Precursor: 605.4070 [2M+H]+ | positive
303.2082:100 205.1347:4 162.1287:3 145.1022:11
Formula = C18H26N2O2
Groups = alcohol, urea, benzene ring
Smiles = O=C(NCCC1Cc2ccccc2C1)NC1CCC(O)CC1
Instrument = Bruker timsTOF Pro 2
Collision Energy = 20/40/60 eV combined
Ccs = 257.7
